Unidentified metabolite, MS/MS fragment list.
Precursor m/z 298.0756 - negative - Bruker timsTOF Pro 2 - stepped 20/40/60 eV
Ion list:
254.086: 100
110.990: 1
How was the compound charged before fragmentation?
[M-H]-
What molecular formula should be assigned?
C13H17NO5S
Inferred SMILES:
COCC1CC(OC)CN1C(=O)c1ccc(C(=O)O)s1
